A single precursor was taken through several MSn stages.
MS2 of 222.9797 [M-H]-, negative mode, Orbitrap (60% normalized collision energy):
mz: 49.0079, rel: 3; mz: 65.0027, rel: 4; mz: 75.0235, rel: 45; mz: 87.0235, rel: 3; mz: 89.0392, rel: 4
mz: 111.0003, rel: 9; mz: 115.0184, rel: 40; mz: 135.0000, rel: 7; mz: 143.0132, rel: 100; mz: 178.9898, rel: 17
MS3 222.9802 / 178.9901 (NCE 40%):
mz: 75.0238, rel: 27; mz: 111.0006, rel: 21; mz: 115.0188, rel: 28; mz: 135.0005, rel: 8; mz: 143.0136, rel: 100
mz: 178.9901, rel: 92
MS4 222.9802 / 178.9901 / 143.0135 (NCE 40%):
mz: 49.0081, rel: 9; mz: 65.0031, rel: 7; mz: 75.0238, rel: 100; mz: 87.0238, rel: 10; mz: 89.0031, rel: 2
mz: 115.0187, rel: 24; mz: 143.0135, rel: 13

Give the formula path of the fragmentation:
C10H4ClO4-, minus CO2 gives C9H4ClO2-, minus ClH gives C9H3O2-
- Empirical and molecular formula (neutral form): C10H5ClO4
- What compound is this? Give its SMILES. O=C(O)c1cc(=O)c2cc(Cl)ccc2o1
